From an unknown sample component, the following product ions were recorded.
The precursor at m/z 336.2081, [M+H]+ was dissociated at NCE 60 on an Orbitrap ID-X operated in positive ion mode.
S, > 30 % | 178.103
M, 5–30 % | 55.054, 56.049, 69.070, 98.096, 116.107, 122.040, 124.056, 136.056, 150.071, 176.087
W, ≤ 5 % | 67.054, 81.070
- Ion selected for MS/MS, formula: C18H27FN3O2+
- What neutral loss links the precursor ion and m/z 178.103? C7H14N2O2
- Formula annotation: C18H26FN3O2
- RDB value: 7
- Proposed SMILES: CC(O)C1CCN(C(=O)NC2CCCN(c3ccccc3F)C2)C1
